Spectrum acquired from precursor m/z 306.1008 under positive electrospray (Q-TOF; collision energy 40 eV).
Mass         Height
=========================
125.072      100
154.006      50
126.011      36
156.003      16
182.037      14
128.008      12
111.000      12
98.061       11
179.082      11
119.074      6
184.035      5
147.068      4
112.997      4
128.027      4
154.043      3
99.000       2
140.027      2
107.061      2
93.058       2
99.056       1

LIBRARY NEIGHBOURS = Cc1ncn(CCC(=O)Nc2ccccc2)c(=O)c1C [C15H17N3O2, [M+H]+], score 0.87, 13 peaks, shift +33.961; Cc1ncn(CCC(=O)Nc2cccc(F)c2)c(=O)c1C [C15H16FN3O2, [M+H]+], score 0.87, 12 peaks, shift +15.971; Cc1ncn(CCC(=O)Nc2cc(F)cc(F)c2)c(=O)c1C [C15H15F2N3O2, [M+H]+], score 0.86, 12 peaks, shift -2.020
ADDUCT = [M+H]+
FORMULA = C15H16ClN3O2
FRAGMENTS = 154.006 C7H5ClNO+, 126.011 C6H5ClN+, 125.072 C6H9N2O+
SMILES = Cc1ncn(CCC(=O)Nc2cccc(Cl)c2)c(=O)c1C
